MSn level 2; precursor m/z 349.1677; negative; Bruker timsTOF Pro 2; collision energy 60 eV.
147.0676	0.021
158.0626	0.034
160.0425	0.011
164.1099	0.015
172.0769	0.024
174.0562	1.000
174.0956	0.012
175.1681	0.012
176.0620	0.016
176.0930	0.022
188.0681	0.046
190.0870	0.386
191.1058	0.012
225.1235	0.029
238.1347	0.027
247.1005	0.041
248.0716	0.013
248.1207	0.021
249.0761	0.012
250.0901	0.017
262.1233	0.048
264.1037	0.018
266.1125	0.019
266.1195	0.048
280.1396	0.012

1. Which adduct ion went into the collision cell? [M-H]-
2. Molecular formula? C20H22N4O2
3. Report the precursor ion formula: C20H21N4O2-
4. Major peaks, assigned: 266.1195 C17H16NO2-, 262.1233 C18H16NO-, 247.1005 C15H11N4-, 190.0870 C11H12NO2-, 174.0562 C10H8NO2-, 158.0626 C10H8NO-
5. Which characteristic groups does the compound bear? amide; phenol; benzene ring
6. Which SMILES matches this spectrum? CC(C)(C)c1ccc(O)c(NC(=O)c2cccc(Cn3ccnn3)c2)c1
